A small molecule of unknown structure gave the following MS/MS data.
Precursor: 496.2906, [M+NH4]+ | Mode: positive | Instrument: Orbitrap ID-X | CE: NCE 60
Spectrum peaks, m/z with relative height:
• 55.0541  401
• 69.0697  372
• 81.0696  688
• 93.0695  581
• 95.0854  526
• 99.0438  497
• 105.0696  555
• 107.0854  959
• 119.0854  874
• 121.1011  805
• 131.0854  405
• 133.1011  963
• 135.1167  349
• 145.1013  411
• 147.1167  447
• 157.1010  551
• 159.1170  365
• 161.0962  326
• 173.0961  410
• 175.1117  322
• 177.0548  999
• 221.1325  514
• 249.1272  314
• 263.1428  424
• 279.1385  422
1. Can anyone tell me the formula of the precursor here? C26H42NO8+
2. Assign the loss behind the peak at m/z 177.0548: C16H33NO5
3. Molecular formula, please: C26H38O8
4. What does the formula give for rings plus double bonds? 8
5. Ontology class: Fatty Acyls / Eicosanoids
6. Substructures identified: carboxylic acid; ester; ketone; alcohol; methoxy
7. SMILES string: C=C1CC2C(C)(CCC(=O)O)C(C(C)(C)O)CCC2(C)C2(C(=O)OC)C(=O)C(C)(O)C(=O)C12C
